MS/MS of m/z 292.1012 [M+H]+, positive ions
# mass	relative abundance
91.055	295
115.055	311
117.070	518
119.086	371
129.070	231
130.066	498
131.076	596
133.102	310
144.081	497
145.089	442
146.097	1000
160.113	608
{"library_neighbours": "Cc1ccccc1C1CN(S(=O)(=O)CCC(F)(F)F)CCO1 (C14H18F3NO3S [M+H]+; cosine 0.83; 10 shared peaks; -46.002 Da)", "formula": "C15H17NO3S", "precursor_ion": "C15H18NO3S+", "fragments": "160.113 C11H14N+, 146.097 C10H12N+, 144.081 C10H10N+, 130.066 C9H8N+, 117.070 C9H9+", "smiles": "Cc1cc(C)c2c(c1)CN(S(=O)(=O)c1ccco1)CC2", "name": "2-(furan-2-sulfonyl)-5,7-dimethyl-1,2,3,4-tetrahydroisoquinoline", "instrument": "Bruker timsTOF Pro 2", "collision_energy": "60 eV", "ccs": "163.8"}
